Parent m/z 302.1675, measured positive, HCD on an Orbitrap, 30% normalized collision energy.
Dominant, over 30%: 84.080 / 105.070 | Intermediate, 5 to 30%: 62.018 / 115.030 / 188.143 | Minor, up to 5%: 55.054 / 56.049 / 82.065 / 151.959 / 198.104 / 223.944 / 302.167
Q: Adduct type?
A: [M+H]+
Q: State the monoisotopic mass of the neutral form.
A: 301.1590
Q: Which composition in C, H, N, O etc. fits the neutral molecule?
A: C17H20FN3O
Q: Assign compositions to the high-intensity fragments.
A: 188.143 C13H18N+; 115.030 C4H4FN2O+; 105.070 C8H9+; 84.080 C5H10N+; 56.049 C3H6N+
Q: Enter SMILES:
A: CC(c1ccccc1)N1CCC(Oc2ncc(F)cn2)CC1
